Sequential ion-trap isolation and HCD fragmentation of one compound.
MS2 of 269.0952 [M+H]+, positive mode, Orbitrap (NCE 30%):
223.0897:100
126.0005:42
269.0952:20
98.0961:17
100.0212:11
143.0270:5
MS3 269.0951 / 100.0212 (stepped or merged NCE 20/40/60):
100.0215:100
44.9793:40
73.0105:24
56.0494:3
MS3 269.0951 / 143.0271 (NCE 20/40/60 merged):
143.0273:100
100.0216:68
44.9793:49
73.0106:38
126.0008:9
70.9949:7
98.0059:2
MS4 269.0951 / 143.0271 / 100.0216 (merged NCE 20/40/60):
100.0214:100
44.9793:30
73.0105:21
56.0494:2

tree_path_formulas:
C12H17N2O3S+, minus C8H11NO3 gives C4H6NS+
C12H17N2O3S+, minus C7H10O2 gives C5H7N2OS+, minus CHNO gives C4H6NS+
Q: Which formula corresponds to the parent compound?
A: C12H16N2O3S
Q: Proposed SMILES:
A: Cc1ncsc1C(=O)NC1(C(=O)O)CCCCC1
